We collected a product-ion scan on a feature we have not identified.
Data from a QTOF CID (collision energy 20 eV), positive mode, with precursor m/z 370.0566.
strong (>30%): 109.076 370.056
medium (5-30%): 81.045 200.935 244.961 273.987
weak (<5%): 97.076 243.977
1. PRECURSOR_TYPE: [M+H]+
2. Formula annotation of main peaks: 273.987 C10H10BrFNO2+; 244.961 C9H7BrFO2+; 200.935 C7H3BrFO+; 109.076 C6H9N2+
3. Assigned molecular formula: C15H17BrFN3O2
4. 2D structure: CCn1cc(CN(CCO)C(=O)c2cc(F)ccc2Br)cn1
